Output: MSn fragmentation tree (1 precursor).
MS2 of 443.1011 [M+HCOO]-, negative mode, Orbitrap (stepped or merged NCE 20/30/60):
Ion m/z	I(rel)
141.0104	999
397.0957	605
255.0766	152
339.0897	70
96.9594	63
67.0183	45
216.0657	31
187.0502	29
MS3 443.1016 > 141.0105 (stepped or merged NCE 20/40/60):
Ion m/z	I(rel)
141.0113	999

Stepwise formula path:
C22H20ClN2O6- -(C15H14N2O5)-> C7H6ClO-
What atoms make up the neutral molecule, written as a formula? C21H19ClN2O4. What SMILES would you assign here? Cc1ccc(NC(=O)c2ccco2)cc1NC(=O)COc1ccc(Cl)cc1C. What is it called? N-(3-{[(4-chloro-2-methylphenoxy)acetyl]amino}-4-methylphenyl)-2-furamide.
